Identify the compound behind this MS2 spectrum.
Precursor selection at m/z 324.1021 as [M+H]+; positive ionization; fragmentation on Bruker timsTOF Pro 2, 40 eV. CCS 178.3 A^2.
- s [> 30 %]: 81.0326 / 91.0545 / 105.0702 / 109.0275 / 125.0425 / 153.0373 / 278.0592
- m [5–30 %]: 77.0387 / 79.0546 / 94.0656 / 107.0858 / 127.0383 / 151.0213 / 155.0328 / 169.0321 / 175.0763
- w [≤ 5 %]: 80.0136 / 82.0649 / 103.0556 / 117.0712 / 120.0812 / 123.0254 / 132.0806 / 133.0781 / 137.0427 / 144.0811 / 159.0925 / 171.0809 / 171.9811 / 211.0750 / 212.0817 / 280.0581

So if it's [M+H]+, the molecule itself is 324.1021 - 1.0073 = 323.0948 Da.
Exam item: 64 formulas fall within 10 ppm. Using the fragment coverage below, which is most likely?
C9H12F3N7O3 -1.7 ppm, 99%
C12H11F2N7O2 +1.8 ppm, 99%
C14H17N3O4S +2.6 ppm, 99%
Coverage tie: C14H17N3O4S and C9H12F3N7O3. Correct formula C14H17N3O4S, mass error +2.6 ppm, RDBE 8.
Annotated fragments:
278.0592 C12H12N3O3S+, loss of ethanol (C2H6O)
153.0373 C8H9OS+, loss of C6H9N3O3
125.0425 C7H9S+, loss of C7H9N3O4
105.0702 C8H9+, loss of C6H9N3O4S
91.0545 C7H7+, loss of C7H11N3O4S
Fragment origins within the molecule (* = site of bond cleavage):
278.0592 *C(=O)c1cc(NS(=O)(=O)c2cc(C)ccc2C)[nH]n1
105.0702 *c1cc(C)ccc1C
What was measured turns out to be CCOC(=O)c1cc(NS(=O)(=O)c2cc(C)ccc2C)[nH]n1, i.e. C14H17N3O4S.
